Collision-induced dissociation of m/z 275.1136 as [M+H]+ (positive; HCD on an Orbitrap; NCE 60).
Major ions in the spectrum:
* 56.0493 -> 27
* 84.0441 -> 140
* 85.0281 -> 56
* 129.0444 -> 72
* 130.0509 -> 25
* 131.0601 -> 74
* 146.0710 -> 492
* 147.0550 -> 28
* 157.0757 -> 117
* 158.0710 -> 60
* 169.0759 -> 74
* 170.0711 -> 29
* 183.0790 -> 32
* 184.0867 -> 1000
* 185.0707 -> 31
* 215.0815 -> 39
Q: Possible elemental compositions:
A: C11H16F2N4S (-0.2 ppm), C9H19FO8 (-0.3 ppm), C13H14N4O3 (-1.0 ppm), C8H15ClN8O (+2.1 ppm), C7H20Cl2N6O (-4.5 ppm); 14 CHNOPSFCl formulas within 5 ppm
Q: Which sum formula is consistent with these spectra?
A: C13H14N4O3
Q: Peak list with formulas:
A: 184.0867 C11H10N3+, 169.0759 C11H9N2+, 158.0710 C9H8N3+, 157.0757 C10H9N2+, 146.0710 C8H8N3+, 131.0601 C8H7N2+, 129.0444 C8H5N2+, 84.0441 C4H6NO+
Q: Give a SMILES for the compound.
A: NC(=O)CCC(Nc1ncnc2ccccc12)C(=O)O
